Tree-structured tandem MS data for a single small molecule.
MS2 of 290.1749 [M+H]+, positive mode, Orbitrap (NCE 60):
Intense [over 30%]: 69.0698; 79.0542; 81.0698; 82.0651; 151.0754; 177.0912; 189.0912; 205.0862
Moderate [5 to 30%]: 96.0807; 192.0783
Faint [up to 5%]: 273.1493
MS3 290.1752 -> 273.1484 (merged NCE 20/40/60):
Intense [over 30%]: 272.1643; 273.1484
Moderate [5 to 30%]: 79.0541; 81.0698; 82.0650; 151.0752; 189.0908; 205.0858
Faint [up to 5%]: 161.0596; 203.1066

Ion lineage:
C17H24NO3+ -(H3N)-> C17H21O3+
formula: C17H23NO3
smiles: COc1cc2c(cc1OC)C(=O)C(CC1CCNCC1)C2
